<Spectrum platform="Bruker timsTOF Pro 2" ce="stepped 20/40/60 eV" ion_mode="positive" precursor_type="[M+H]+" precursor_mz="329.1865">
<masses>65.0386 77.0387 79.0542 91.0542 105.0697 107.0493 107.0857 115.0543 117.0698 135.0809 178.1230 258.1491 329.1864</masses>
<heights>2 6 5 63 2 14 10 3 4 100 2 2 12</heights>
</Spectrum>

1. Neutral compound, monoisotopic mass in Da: 328.1787
2. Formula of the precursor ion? C19H25N2O3+
3. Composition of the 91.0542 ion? C7H7+
4. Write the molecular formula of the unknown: C19H24N2O3
5. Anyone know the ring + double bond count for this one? 9
6. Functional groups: amide; methoxy; tertiary amine; benzene ring
7. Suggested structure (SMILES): CCOc1ccccc1CN(C)CC(=O)Nc1ccc(OC)cc1
